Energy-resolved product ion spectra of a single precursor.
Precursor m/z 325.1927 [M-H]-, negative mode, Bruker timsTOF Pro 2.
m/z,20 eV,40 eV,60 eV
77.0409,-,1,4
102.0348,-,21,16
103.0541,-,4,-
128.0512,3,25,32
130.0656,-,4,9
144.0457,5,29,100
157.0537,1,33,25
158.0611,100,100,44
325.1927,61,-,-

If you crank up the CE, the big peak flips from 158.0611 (C10H8NO-) to 144.0457 (C9H6NO-).
Which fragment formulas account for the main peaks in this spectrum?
158.0611 C10H8NO-; 157.0537 C10H7NO-; 144.0457 C9H6NO-; 128.0512 C9H6N-
Formula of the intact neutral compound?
C20H26N2O2
Which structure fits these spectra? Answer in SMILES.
O=C(Cn1ccc(=O)c2ccccc21)NCCCC1CCCCC1
